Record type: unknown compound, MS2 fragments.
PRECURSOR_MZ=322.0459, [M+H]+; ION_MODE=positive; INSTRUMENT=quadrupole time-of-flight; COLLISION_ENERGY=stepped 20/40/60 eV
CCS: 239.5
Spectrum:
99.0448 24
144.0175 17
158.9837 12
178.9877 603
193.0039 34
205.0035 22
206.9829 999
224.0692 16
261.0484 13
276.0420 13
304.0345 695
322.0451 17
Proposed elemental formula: C13H11ClF3NO3. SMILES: Clc1ccc(C(F)(F)F)cc1C(=O)NC1CC(C(=O)O)C1.
